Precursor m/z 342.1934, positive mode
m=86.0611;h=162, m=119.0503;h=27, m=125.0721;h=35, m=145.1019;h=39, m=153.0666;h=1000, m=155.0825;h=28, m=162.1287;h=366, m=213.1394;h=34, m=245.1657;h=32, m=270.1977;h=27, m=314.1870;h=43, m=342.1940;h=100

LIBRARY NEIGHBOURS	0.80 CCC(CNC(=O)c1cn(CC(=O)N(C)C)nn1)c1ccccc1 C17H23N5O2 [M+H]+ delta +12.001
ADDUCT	[M+H]+
CANDIDATE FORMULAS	C18H23N5O2 (+2.8 ppm), C14H31NO6S (-3.2 ppm), C17H27NO6 (+6.7 ppm); 32 CHNOPSFCl formulas within 10 ppm
FORMULA	C18H23N5O2
NAME	N,N-dimethyl-2-{4-[3-(2-methylphenyl)pyrrolidine-1-carbonyl]-1H-1,2,3-triazol-1-yl}acetamide
SMILES	Cc1ccccc1C1CCN(C(=O)c2cn(CC(=O)N(C)C)nn2)C1
INSTRUMENT	Bruker timsTOF Pro 2
COLLISION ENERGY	20 eV
CCS	188.1
